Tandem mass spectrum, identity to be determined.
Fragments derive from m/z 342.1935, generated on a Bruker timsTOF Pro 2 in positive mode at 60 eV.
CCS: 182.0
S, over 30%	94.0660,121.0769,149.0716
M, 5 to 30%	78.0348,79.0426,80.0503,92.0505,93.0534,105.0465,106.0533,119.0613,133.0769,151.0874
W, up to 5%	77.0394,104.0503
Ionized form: [M+H]+. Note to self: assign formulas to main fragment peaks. 151.0874 C8H11N2O+, 149.0716 C8H9N2O+, 133.0769 C8H9N2+, 121.0769 C7H9N2+, 119.0613 C7H7N2+, 106.0533 C6H6N2+, 92.0505 C6H6N+, 78.0348 C5H4N+. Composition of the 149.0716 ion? C8H9N2O+. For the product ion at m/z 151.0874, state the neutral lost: C10H13N3O. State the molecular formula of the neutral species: C18H23N5O2. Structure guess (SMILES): Cc1nnc(C23CCCC2CN(C(=O)c2cnccc2N(C)C)C3)o1.
